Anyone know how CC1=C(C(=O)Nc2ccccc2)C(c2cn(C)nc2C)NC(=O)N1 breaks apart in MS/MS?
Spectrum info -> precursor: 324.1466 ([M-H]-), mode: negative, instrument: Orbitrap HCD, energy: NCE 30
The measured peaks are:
240.1133 (100), 41.9980 (64, CNO-), 281.1397 (53, C16H17N4O-), 228.0770 (12, C12H10N3O2-), 162.1027 (9, C9H12N3-), 205.1084 (6, C10H13N4O-), 144.0447 (6, C9H6NO-), 92.0500 (5, C6H6N-)
